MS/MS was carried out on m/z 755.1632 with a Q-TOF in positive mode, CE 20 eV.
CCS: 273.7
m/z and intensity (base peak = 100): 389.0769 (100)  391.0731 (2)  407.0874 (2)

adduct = [2M+Na]+
formula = C17H19FN2O2S2
